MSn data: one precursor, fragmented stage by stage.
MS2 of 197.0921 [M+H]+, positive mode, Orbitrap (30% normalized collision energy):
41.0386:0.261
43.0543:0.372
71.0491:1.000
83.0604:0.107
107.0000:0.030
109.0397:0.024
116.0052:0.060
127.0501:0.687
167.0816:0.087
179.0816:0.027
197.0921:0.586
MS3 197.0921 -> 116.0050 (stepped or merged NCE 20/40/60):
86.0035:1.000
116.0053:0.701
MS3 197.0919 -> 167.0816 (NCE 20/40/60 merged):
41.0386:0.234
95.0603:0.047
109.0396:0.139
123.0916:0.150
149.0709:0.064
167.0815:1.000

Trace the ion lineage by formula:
C9H13N2O3+ -(CH2O)-> C8H11N2O2+
{"formula": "C9H12N2O3", "smiles": "c1(C)nn(C2CCOC2)cc1C(=O)O"}
